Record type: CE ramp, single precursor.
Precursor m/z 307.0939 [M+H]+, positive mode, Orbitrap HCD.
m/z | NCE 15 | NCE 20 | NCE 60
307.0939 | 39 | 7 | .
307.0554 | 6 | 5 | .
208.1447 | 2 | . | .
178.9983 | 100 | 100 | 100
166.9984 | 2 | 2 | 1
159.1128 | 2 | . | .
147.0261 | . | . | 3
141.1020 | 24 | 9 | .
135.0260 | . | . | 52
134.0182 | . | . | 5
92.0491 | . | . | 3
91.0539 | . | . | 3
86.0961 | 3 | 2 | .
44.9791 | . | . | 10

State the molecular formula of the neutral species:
C15H18N2OS2
Translate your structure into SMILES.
O=C(NCc1cc(-c2ccsc2)cs1)NC1CCCC1
